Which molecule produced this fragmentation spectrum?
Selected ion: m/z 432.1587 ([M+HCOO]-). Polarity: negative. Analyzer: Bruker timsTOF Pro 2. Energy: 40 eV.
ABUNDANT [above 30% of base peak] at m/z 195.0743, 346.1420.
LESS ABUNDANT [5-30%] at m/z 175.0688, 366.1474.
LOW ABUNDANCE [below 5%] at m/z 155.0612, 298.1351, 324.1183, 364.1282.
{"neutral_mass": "387.1592", "precursor_ion": "C19H25F3N3O3S-", "fragments": "195.0743 C10H9F2N2-", "formula": "C18H24F3N3OS", "rdbe": "7", "groups": "amide, thioether, pyrimidine, trifluoromethyl", "smiles": "CSC1CCCC(NC(=O)C2CCc3nc(C)nc(C(F)(F)F)c3C2)C1"}
